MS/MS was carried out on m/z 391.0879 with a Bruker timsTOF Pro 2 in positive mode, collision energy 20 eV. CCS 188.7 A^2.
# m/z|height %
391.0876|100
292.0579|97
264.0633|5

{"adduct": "[M+H]+", "formula": "C15H17F3N4OS2", "precursor_ion": "C15H18F3N4OS2+", "fragments": "292.0579 C13H14N3OS2+", "smiles": "CC1CCc2c(sc3nc(SCC(=O)NCC(F)(F)F)nc(N)c23)C1"}
